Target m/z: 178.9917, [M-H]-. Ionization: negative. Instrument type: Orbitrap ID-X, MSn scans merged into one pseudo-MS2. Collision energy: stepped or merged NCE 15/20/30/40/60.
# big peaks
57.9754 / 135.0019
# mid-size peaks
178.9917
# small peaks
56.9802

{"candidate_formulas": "C6H6ClFO3 (+0.1 ppm), C5H6FO4P (+1.1 ppm), C7H4N2O2S (-2.1 ppm), C4H2F2N2O4 (+4.0 ppm), C7HF5 (-4.8 ppm)", "formula": "C7H4N2O2S", "rdbe": "7", "smiles": "O=C(O)c1ccnc2ncsc12"}
